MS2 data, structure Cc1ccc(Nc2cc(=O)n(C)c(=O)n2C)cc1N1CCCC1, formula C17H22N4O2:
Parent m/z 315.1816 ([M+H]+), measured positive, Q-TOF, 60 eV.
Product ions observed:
mz <- c(117.0580, 130.0658, 160.1126, 91.0546, 145.0835, 131.0729, 118.0653, 185.0714, 82.0294, 132.0780, 144.0819, 106.0656)
intensity <- c(100, 69, 56, 48, 45, 39, 39, 37, 36, 33, 32, 29)
annotation <- c("C8H7N+", "C9H8N+", "C11H14N+", "C7H7+", NA, "C9H9N+", "C8H8N+", NA, NA, NA, "C10H10N+", "C7H8N+")
CCS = 183.2
